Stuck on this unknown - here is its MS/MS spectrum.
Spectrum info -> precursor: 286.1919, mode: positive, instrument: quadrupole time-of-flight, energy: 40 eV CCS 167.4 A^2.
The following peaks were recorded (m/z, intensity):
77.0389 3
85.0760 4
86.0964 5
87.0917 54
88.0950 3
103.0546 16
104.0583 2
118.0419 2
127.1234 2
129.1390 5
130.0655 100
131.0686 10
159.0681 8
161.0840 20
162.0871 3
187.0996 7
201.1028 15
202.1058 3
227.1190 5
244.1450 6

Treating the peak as [M+H]+ leaves a neutral of 286.1919 - 1.0073 = 285.1846 Da.
For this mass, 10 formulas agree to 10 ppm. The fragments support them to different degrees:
C9H25ClFN7 +0.8 ppm, 33%
C17H23N3O +1.8 ppm, 92%
C7H21F2N9O +3.2 ppm, 40%
C7H24FN9S -4.6 ppm, 32%
C10H20FN9 +7.2 ppm, 33%
C17H23N3O was retained as the molecular formula: +1.8 ppm, RDBE 8, best fragment agreement.
Fragment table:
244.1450 C14H18N3O+, loss of propene (C3H6)
201.1028 C12H13N2O+, loss of C5H11N
187.0996 C12H13NO+, loss of C5H11N2
161.0840 C10H11NO+, loss of C7H13N2
159.0681 C10H9NO+, loss of C7H15N2
130.0655 C9H8N+, loss of C8H16N2O
129.1390 C7H17N2+, loss of C10H7NO
103.0546 C8H7+, loss of C9H17N3O
87.0917 C4H11N2+, loss of C13H13NO
Cleaved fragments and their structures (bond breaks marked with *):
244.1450 *N1CCN(C(=O)C(CC#N)c2ccccc2)CC1
159.0681 *C(=O)C(CC#N)c1ccccc1
130.0655 *C(CC#N)c1ccccc1
129.1390 *N1CCN(C(C)C)CC1
Answer: C17H23N3O, CC(C)N1CCN(C(=O)C(CC#N)c2ccccc2)CC1
